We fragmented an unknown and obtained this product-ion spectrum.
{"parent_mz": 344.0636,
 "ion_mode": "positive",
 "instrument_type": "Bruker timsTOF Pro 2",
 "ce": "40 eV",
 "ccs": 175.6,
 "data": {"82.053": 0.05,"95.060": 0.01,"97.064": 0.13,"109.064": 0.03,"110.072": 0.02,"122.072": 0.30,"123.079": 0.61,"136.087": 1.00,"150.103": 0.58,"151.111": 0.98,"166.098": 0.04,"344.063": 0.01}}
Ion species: [M+H]+. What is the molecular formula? C14H15ClFN3O2S. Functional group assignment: benzene ring; aryl fluoride; aryl chloride. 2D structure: O=S(=O)(Cc1nnc2n1CCCCC2)c1ccc(F)c(Cl)c1.
